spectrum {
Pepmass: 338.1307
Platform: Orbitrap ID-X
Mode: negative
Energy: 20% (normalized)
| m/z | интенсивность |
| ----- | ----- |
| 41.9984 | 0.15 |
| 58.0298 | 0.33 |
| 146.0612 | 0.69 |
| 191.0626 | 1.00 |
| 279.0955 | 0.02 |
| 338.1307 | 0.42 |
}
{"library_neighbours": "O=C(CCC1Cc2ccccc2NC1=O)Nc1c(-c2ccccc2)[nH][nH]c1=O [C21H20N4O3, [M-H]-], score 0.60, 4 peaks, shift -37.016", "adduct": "[M-H]-", "neutral_mass": "339.1383", "formula": "C19H18FN3O2", "diagnostic_ions": "41.9984 = cyanate", "groups": "amide, benzene ring, indole, aryl fluoride", "smiles": "Cn1cc(C(=O)NC(CC(N)=O)c2ccccc2)c2cc(F)ccc21"}
